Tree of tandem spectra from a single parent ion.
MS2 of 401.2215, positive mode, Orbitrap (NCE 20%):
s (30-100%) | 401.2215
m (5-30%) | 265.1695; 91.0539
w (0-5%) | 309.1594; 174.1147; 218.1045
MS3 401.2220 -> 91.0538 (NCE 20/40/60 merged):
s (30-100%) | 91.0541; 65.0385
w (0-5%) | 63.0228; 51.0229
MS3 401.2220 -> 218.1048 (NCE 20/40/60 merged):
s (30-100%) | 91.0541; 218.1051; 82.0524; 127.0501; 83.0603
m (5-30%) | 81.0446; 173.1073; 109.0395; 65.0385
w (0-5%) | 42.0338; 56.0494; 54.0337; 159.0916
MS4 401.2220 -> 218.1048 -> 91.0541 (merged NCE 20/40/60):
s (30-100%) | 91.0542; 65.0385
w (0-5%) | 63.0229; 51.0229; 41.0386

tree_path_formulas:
C26H29N2O2+ -(C19H22N2O2)-> C7H7+
C26H29N2O2+ -(C14H15)-> C12H14N2O2+ -(C5H7N2O2)-> C7H7+
Adduct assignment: [M+H]+
Formula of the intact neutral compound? C26H28N2O2
Proposed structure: O=C(OCc1ccccc1)C1CN(Cc2ccccc2)CCN1Cc1ccccc1
